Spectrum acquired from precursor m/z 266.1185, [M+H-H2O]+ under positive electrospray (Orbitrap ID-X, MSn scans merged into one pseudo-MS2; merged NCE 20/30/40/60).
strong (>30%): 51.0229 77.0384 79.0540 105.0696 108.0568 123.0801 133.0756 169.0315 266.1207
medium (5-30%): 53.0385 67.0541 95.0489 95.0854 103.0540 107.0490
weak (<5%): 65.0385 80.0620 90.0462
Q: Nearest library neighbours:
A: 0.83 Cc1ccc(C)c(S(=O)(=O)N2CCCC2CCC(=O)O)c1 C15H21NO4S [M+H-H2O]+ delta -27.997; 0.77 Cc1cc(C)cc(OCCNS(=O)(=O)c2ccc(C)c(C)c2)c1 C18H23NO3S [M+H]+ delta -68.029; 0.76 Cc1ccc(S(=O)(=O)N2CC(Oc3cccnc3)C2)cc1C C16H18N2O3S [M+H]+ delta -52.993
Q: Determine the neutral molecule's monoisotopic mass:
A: 283.1220
Q: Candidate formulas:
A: C10H23ClN3O2P (+0.5 ppm), C14H18FNO4 (-0.7 ppm), C8H19FN5O3P (+2.9 ppm), C11H19F2NO5 (-4.7 ppm), C7H15F2N7O3 (+4.7 ppm); 13 CHNOPSFCl formulas within 5 ppm
Q: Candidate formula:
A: C14H18FNO4
Q: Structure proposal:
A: C(=O)(NC(CC(=O)O)c1ccc(F)cc1)OC(C)(C)C
